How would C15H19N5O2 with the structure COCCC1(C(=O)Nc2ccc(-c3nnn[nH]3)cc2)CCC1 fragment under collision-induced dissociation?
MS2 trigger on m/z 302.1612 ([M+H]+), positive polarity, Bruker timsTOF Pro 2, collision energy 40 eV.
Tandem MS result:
79.055:38 81.070:100 83.086:12 113.099:13 132.056:27 146.071:5 172.077:10 173.084:9 186.066:5 199.087:13 214.099:62 242.130:18
